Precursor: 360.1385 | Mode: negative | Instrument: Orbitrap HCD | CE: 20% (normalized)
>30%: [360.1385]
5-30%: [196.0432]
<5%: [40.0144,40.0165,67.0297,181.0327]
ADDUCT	[M-H]-
CANDIDATE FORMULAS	C16H25F2N3S2 (-0.1 ppm), C18H23N3O3S (-0.7 ppm), C14H26ClF2NO5 (-2.7 ppm); 37 CHNOPSFCl formulas within 5 ppm
FORMULA	C18H23N3O3S
GROUPS	alcohol, sulfonamide, benzene ring, pyrazole
SMILES	c1ccnn1CC1CC(O)C(NS(=O)(=O)c2cccc(C3CC3)c2)C1
